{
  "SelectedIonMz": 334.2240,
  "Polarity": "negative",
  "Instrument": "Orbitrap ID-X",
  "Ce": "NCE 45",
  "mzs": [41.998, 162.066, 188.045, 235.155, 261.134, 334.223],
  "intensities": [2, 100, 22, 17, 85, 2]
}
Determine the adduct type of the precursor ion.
[M-H]-
Based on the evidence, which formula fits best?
C17H29N5O2
Which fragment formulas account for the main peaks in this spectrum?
261.134 C13H17N4O2-, 235.155 C12H19N4O-, 188.045 C9H6N3O2-, 162.066 C8H8N3O-
Loss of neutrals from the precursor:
C4H11N (diethylamine) to 261.134
Which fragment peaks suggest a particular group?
41.998 = cyanate
Report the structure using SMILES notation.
N(CC)(CC)C(=O)Nc1cc(NC(=O)N(CC)CC)c(C)nc1C
